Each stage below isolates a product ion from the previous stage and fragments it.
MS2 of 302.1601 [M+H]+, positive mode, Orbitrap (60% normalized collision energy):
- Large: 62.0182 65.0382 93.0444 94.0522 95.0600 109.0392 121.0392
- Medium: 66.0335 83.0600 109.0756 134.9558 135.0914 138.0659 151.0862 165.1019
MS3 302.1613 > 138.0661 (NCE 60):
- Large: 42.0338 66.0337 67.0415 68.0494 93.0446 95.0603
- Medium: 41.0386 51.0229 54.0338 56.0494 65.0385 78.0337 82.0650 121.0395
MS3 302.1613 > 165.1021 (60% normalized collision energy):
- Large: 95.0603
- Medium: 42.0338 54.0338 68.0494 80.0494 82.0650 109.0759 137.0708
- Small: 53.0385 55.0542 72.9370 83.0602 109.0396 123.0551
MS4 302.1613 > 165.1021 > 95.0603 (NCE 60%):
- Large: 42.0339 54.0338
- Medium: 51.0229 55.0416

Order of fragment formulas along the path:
C15H20N5O2+ -(C9H12N2O)-> C6H8N3O+
C15H20N5O2+ -(C6H7N3O)-> C9H13N2O+ -(C4H6O)-> C5H7N2+
Q: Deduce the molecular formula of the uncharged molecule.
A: C15H19N5O2
Q: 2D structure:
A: Cc1nnccc1C(=O)NCC1(c2cnn(C)c2)CCCO1
